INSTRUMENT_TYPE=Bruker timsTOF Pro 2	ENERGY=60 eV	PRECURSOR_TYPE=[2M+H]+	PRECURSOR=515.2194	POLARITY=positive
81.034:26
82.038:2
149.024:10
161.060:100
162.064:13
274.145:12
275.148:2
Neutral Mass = 257.1052
Precursor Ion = C30H31N2O6+
Fragments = 161.060 C10H9O2+, 81.034 C5H5O+
Formula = C15H15NO3
Rdbe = 9
Smiles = CC1COc2ccc(C(=O)NCc3ccco3)cc21
